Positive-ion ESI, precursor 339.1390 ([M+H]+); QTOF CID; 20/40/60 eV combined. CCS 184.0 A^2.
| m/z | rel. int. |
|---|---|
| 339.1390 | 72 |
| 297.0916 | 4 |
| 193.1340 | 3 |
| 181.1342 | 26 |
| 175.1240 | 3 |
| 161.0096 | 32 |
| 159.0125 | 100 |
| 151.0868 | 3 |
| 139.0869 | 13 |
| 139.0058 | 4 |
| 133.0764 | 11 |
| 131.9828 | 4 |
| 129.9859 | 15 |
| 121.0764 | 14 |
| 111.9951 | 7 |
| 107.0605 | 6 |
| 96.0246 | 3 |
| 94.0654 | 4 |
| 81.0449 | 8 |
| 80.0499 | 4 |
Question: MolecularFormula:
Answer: C16H20ClFN4O
Question: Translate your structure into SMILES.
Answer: CC(C)n1cc(C2CN(c3ncc(Cl)cc3F)CC2CO)cn1
Question: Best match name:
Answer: [(3S,4R)-1-(5-chloro-3-fluoropyridin-2-yl)-4-[1-(propan-2-yl)-1H-pyrazol-4-yl]pyrrolidin-3-yl]methanol
